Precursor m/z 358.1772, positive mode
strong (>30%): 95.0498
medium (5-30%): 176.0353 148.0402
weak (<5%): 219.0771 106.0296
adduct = [M+H]+
candidate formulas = C19H23N3O4 (+3.0 ppm), C11H27N5O6S (+4.8 ppm), C15H27F3NO3P (+5.2 ppm); 53 CHNOPSFCl formulas within 10 ppm
formula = C19H23N3O4
fragments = 219.0771 C11H11N2O3+; 176.0353 C9H6NO3+; 148.0402 C8H6NO2+; 95.0498 C6H7O+
name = N-[2-(dimethylamino)ethyl]-N-[(5-methylfuran-2-yl)methyl]-3-oxo-3,4-dihydro-2H-1,4-benzoxazine-6-carboxamide
smiles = Cc1ccc(CN(CCN(C)C)C(=O)c2ccc3c(c2)NC(=O)CO3)o1
instrument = Bruker timsTOF Pro 2
collision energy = 60 eV
ccs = 189.3
